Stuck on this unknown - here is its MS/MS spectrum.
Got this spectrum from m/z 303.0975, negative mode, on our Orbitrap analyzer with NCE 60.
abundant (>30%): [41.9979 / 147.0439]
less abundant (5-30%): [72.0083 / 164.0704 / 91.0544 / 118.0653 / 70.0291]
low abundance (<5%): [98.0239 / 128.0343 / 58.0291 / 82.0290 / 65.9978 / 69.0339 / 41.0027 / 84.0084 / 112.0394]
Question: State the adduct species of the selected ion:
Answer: [M-H]-
Question: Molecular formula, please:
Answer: C15H16N2O5
Question: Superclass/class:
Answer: Carboxylic acids and derivatives
Question: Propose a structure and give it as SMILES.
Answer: O=C(CCc1cc(=O)[nH]o1)NC(Cc1ccccc1)C(=O)O
Question: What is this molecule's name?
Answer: (2S)-2-[3-(3-hydroxy-1,2-oxazol-5-yl)propanoylamino]-3-phenylpropanoic acid
